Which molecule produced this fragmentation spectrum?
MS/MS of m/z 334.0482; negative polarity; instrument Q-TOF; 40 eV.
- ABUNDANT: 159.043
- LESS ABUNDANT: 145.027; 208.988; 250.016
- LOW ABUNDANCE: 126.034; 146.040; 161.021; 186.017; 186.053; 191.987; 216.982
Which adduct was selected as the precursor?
[M-H]-
Monoisotopic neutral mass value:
335.0551
Precursor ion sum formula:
C12H11F3N3O3S-
Exercise: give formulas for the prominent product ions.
250.016 C9H7F3NO2S-; 145.027 C7H4F3-
Give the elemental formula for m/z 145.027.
C7H4F3-
Which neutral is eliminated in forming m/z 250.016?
C3H4N2O
Molecular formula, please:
C12H12F3N3O3S
double_bond_equivalents:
7
What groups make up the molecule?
sulfonamide, benzene ring, trifluoromethyl
Enter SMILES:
Cc1noc(C(C)NS(=O)(=O)c2cccc(C(F)(F)F)c2)n1
